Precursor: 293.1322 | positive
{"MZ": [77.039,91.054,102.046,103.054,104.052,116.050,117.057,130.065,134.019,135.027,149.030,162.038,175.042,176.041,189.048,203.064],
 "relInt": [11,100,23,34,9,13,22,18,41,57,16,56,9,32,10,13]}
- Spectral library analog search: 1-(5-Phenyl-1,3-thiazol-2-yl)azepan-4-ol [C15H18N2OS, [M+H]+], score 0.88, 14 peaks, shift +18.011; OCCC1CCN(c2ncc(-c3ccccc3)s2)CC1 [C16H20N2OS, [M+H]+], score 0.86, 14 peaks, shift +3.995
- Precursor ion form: [M+H]+
- Formula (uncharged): C15H20N2O2S
- Which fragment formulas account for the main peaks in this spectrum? 203.064 C11H11N2S+; 189.048 C10H9N2S+; 176.041 C9H8N2S+; 162.038 C9H8NS+; 77.039 C6H5+
- Identify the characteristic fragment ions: 77.039 = phenyl
- Molecule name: 2-methyl-2-{[methyl(5-phenyl-1,3-thiazol-2-yl)amino]methyl}propane-1,3-diol
- SMILES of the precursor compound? CN(CC(C)(CO)CO)c1ncc(-c2ccccc2)s1
- Which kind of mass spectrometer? Bruker timsTOF Pro 2
- Which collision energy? 60 eV
- CCS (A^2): 167.3
